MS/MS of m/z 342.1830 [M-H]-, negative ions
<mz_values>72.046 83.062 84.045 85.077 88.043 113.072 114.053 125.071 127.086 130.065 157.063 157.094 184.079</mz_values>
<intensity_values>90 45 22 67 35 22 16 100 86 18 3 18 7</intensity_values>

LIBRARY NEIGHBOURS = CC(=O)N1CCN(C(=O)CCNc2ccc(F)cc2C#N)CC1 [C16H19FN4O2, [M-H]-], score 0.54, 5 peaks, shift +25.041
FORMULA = C19H25N3O3
FRAGMENTS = 127.086 C6H11N2O-; 125.071 C6H9N2O-; 85.077 C4H9N2-; 83.062 C4H7N2-; 72.046 C3H6NO-
SMILES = Cc1ccc2[nH]cc(CCC(=O)N3CCN(C(=O)C(C)O)CC3)c2c1
INSTRUMENT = Bruker timsTOF Pro 2
COLLISION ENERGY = 60 eV
CCS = 178.9
